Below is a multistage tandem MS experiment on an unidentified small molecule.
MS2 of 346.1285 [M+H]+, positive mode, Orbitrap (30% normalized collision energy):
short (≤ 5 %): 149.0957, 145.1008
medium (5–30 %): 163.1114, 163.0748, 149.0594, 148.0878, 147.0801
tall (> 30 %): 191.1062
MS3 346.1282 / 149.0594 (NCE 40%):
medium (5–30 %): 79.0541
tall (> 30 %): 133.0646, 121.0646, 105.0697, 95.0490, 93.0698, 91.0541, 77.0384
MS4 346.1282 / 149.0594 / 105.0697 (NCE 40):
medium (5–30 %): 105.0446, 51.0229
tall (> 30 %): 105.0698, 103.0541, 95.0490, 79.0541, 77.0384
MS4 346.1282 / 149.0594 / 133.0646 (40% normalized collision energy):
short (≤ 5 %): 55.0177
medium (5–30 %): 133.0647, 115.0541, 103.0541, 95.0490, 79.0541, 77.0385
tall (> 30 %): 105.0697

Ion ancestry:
C18H20NO6+, minus C9H11NO4 gives C9H9O2+, minus CO2 gives C8H9+
C18H20NO6+, minus C9H11NO4 gives C9H9O2+, minus O gives C9H9O+
{"formula": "C18H19NO6", "smiles": "CCOc1cc2c(cc1CNC(=O)c1ccc(C(=O)O)o1)OC(C)C2"}
